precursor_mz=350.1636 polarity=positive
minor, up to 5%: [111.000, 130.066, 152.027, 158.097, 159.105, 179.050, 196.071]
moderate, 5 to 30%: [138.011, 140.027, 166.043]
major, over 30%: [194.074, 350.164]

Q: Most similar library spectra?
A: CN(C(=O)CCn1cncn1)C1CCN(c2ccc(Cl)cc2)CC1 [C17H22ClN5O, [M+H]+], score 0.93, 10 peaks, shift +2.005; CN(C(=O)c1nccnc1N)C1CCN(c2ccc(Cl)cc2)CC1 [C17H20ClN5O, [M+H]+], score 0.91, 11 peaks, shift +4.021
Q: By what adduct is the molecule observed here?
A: [M+H]+
Q: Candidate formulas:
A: C14H25FN3O4P (-1.0 ppm), C15H25ClFN3O3 (-1.5 ppm), C18H24ClN3O2 (+1.8 ppm); 54 CHNOPSFCl formulas within 10 ppm
Q: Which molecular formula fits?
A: C18H24ClN3O2
Q: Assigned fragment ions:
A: 194.074 C11H13ClN+, 166.043 C9H9ClN+, 140.027 C7H7ClN+, 138.011 C7H5ClN+
Q: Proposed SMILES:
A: CN(CCN1C(=O)CCC1=O)C1CCN(c2ccc(Cl)cc2)CC1
Q: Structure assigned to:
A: 1-(2-{[1-(4-chlorophenyl)piperidin-4-yl](methyl)amino}ethyl)pyrrolidine-2,5-dione
Q: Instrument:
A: Bruker timsTOF Pro 2
Q: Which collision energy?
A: stepped 20/40/60 eV
Q: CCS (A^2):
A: 188.3
